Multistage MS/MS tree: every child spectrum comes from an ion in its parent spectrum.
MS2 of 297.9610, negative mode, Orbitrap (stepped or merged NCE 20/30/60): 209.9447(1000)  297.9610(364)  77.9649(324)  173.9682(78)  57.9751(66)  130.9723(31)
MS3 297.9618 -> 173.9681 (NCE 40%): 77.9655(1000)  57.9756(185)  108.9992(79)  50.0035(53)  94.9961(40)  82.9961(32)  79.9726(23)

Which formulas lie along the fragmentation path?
C8H9ClNO5S2- -(C3H5ClO3)-> C5H4NO2S2-
Which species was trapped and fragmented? [M-H]-
Empirical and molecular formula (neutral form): C8H10ClNO5S2
Propose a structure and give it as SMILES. Cc1cc(S(=O)(=O)NCC(O)C(=O)O)sc1Cl
